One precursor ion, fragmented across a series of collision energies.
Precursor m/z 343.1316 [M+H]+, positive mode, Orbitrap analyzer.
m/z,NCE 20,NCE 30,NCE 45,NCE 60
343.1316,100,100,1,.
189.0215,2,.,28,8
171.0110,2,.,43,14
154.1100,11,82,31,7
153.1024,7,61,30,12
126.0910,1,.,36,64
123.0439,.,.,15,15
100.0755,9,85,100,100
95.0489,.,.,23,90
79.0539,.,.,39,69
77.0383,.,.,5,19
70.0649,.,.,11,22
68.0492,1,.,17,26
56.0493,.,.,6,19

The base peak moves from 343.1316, C15H23N2O5S+, at the lowest energy to 100.0755, C5H10NO+, at the highest.
fragments	171.0110 C7H7O3S+, 154.1100 C8H14N2O+, 153.1024 C8H13N2O+, 126.0910 C7H12NO+, 123.0439 C7H7O2+, 100.0755 C5H10NO+, 95.0489 C6H7O+, 79.0539 C6H7+
formula	C15H22N2O5S
smiles	COc1ccccc1S(=O)(=O)N1CC(O)C(N2CCOCC2)C1
